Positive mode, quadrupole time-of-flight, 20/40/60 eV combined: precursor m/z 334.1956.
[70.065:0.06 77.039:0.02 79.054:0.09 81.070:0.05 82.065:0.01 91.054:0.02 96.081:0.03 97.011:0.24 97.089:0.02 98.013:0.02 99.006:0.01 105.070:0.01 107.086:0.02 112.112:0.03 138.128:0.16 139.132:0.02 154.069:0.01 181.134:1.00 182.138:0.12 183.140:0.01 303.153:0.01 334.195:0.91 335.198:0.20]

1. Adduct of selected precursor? [M+H]+
2. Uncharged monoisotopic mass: 333.1875
3. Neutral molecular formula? C18H27N3OS
4. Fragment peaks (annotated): 181.134 C10H17N2O+, 138.128 C9H16N+, 97.011 C5H5S+, 79.054 C6H7+, 70.065 C4H8N+
5. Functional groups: tertiary amine; urea; piperidine; thiophene
6. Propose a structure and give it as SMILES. C12CCCC(CC(NC(=O)N(Cc3cccs3)C3CC3)C1)N2C
